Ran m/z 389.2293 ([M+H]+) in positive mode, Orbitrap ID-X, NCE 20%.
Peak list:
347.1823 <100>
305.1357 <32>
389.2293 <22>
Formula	C19H28N6O3
Smiles	CC(C)n1c(N2CCN(C(=O)c3ccnn3C)CC2)cc(=O)n(C(C)C)c1=O
